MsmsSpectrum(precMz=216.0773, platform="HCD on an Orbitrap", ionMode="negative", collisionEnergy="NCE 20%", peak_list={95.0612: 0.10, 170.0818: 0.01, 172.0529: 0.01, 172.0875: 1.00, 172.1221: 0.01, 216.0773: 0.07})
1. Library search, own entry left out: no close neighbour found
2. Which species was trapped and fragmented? [M-H]-
3. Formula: C11H11N3O2
4. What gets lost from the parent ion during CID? CO2 (carbon dioxide) to 172.0875
5. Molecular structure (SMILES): Cc1cc(C)n(-c2ccc(C(=O)O)cn2)n1
